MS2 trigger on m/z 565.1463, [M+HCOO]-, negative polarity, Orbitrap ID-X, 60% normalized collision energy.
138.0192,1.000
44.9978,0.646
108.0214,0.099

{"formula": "C27H24N2O9", "precursor_ion": "C28H25N2O11-", "fragments": "138.0192 C6H4NO3-; 108.0214 C6H4O2-; 44.9978 CHO2-", "smiles": "O=C(Oc1ccc([N+](=O)[O-])cc1)N1CCC(C(O)(c2ccc3c(c2)OCO3)c2ccc3c(c2)OCO3)CC1"}
